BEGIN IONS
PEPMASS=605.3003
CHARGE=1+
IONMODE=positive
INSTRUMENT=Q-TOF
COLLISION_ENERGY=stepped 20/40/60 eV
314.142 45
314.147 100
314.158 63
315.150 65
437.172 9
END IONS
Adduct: [2M+Na]+
Formula: C13H20F3N3O
